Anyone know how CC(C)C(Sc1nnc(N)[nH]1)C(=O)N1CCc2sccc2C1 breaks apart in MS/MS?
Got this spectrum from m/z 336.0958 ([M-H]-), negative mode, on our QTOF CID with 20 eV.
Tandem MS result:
114.0008   22; 115.0082   3; 169.0554   6; 197.0504   100; 336.0960   44
